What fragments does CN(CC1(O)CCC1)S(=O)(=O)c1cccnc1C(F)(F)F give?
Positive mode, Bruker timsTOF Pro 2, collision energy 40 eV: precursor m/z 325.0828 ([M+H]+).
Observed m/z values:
**DOMINANT [> 30 %]** 201.013
**INTERMEDIATE [5–30 %]** 96.081 / 110.041 / 114.092 / 128.031 / 136.038 / 147.030 / 148.038 / 164.032
**MINOR [≤ 5 %]** 67.055 / 68.050 / 83.029 / 96.025 / 101.020 / 106.053 / 118.053 / 137.051 / 203.009 / 241.026
